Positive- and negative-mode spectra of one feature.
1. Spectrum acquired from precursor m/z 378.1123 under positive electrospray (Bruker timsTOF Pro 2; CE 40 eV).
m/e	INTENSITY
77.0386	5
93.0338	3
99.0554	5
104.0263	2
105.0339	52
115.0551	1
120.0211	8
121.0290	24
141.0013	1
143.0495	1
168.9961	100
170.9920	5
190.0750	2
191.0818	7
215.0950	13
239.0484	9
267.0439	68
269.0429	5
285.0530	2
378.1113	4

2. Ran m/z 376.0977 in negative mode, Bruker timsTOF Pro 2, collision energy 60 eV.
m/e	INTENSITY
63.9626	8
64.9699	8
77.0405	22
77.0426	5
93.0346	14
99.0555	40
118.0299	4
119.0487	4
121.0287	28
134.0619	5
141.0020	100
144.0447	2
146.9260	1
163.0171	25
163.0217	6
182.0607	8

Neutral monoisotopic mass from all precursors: 377.1050 from 378.1123 as [M+H]+; 377.1050 from 376.0977 as [M-H]-.
{"formula": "C17H19N3O5S", "fragments": "from the [M+H]+ precursor, 267.0439 C11H11N2O4S+, 239.0484 C10H11N2O3S+, 168.9961 C7H5O3S+, 121.0290 C7H5O2+, 105.0339 C7H5O+", "smiles": "C#CC1COCCN1C(=O)c1cccc(S(=O)(=O)N2CCNC(=O)C2)c1"}
